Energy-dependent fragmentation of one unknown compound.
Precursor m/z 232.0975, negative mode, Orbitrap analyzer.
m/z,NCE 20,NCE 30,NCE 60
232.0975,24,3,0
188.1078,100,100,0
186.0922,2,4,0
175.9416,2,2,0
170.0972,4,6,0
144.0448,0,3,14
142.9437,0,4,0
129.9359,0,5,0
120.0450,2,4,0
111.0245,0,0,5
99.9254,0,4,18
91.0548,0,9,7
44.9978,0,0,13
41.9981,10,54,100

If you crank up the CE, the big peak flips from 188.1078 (C12H14NO-) to 41.9981 (CNO-).
ADDUCT: [M-H]-
FORMULA: C13H15NO3
SMILES: CC(C)C(C(=O)O)N1Cc2ccccc2C1=O
NAME: (2R)-3-methyl-2-(1-oxo-2,3-dihydro-1H-isoindol-2-yl)butanoic acid
REPORTED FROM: Hericium erinaceus
